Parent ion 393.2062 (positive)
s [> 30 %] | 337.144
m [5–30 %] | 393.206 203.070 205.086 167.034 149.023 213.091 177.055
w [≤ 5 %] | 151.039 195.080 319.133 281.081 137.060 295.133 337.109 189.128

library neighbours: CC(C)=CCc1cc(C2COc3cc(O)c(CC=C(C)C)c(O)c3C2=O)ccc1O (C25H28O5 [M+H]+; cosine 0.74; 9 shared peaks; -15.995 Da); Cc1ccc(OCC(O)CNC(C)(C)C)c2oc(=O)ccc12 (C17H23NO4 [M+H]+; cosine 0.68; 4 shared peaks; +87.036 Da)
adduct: [M+H]+
formula: C25H28O4
fragments: 337.144 C21H21O4+, 213.091 C14H13O2+, 205.086 C12H13O3+, 203.070 C12H11O3+, 195.080 C14H11O+, 177.055 C10H9O3+, 151.039 C8H7O3+, 149.023 C8H5O3+
neutral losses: C4H8 (butene) to 337.144
class: Phenylpropanoids and polyketides / Flavonoids
smiles: CC(C)=CCc1cc(C2CC(=O)c3ccc(O)c(CC=C(C)C)c3O2)ccc1O
name: Glabrol
main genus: Glycyrrhiza
instrument: Orbitrap ID-X
collision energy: 20% (normalized)
